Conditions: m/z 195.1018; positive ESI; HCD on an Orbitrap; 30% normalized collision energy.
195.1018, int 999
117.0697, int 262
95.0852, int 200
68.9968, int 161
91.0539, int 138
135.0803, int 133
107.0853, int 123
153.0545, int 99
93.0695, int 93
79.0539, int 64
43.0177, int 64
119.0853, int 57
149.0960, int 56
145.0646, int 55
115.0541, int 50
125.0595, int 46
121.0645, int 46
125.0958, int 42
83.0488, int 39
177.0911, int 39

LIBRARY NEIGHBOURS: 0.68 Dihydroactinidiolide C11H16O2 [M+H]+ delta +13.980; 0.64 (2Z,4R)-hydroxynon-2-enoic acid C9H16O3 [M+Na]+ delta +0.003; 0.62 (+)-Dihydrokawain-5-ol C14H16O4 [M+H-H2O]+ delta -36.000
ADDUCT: [M+H]+
NEUTRAL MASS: 194.0943
FORMULA: C11H14O3
FRAGMENTS: 135.0803 C9H11O+, 117.0697 C9H9+, 91.0539 C7H7+
CLASS: Pyranones and derivatives
GROUPS: methoxy
SMILES: CCC=Cc1c(OC)cc(=O)oc1C
NAME: 5-[(E)-but-1-enyl]-4-methoxy-6-methylpyran-2-one
